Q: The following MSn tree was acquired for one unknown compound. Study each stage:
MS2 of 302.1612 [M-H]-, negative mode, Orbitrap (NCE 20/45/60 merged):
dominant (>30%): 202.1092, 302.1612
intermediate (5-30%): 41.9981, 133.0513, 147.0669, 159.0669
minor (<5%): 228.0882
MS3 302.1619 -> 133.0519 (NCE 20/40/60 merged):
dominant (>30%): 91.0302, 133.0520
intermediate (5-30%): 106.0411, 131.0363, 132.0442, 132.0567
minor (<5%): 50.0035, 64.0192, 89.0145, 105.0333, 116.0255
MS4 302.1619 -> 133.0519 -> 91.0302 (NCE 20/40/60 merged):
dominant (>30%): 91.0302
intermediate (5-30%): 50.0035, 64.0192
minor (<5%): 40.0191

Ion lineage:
C15H20N5O2- -(C9H15NO2)-> C6H5N4- -(CH2N2)-> C5H3N2-
1. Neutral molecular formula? C15H21N5O2
2. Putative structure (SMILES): N1(c2ncnc3cc[nH]c23)CCN(C(=O)OC(C)(C)C)CC1
